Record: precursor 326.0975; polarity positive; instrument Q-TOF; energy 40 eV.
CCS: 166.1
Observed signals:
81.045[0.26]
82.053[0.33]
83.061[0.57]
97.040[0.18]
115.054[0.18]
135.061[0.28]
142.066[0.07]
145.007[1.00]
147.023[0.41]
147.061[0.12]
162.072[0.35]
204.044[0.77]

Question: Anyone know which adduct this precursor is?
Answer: [M+H]+
Question: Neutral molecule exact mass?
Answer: 325.0896
Question: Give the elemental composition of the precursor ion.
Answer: C14H17FN3O3S+
Question: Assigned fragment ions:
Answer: 204.044 C6H10N3O3S+, 145.007 C4H5N2O2S+, 83.061 C4H7N2+
Question: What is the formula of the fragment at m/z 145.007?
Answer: C4H5N2O2S+
Question: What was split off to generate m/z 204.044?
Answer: C8H7F
Question: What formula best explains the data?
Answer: C14H16FN3O3S
Question: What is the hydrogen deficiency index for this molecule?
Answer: 8
Question: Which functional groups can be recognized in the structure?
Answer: alcohol, sulfonamide, benzene ring, pyrrolidine, pyrazole, aryl fluoride
Question: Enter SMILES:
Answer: Cn1nccc1S(=O)(=O)N1CC(O)CC1c1ccc(F)cc1
